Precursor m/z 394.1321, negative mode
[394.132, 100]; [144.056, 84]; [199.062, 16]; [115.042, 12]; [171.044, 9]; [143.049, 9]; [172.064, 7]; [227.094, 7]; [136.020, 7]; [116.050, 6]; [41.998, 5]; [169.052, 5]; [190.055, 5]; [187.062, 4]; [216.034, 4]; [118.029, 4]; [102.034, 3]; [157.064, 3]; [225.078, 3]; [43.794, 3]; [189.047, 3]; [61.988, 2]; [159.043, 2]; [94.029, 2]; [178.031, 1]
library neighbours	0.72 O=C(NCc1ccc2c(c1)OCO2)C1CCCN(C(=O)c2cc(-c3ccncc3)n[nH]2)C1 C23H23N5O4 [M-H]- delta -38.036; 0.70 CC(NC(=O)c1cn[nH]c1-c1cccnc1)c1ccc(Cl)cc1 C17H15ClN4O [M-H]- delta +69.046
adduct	[M-H]-
formula	C20H18FN5O3
rdbe	14
smiles	COc1ccc(C2=NOC(CNC(=O)c3cn[nH]c3-c3ccncc3)C2)cc1F
instrument	Orbitrap ID-X
collision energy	merged NCE 20/45/60
